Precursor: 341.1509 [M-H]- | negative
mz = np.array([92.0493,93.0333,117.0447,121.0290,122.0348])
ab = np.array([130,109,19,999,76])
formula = C19H22N2O4
smiles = C1(C)(C)CN(Cc2ncccc2C(=O)O)Cc2ccc(OC)cc2O1
instrument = Bruker timsTOF Pro 2
collision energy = 60 eV
ccs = 197.5
